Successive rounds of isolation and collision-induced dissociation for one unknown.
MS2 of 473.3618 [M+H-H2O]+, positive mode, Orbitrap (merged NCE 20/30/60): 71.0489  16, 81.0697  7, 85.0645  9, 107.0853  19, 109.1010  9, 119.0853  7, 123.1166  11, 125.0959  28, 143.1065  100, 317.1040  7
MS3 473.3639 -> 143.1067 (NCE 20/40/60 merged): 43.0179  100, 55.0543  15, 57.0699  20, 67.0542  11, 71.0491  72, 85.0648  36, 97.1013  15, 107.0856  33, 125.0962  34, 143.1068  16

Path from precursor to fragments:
C30H49O4+ -(C22H34O2)-> C8H15O2+
{"formula": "C30H50O5", "np_class": "Terpenoids; Triterpenoids", "smiles": "CC(C)(O)C1CCC(C)(C2C(O)CC3(C)C4CC(O)C5C(C)(C)C(O)CCC56CC46CCC23C)O1", "name": "Cycloastragenol", "reported_from": "Astragalus dissectus, Astragalus mongholicus and others"}
